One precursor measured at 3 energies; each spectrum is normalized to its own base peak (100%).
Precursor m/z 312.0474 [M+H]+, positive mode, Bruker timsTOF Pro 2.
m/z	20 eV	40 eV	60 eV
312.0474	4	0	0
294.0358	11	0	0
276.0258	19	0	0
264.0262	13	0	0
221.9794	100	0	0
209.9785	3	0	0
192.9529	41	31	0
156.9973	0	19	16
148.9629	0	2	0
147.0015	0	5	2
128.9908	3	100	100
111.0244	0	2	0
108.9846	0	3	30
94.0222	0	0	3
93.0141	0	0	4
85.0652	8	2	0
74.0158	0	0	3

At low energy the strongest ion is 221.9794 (C7H6ClFNO2S+), but at high energy 128.9908 (C6H3ClF+) outgrows it.
Fragments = 294.0358 C11H14ClFNO3S+; 276.0258 C11H12ClFNO2S+; 264.0262 C10H12ClFNO2S+; 221.9794 C7H6ClFNO2S+; 192.9529 C6H3ClFO2S+; 128.9908 C6H3ClF+
Formula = C11H15ClFNO4S
Smiles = CC(CO)(CO)CNS(=O)(=O)c1cc(F)cc(Cl)c1
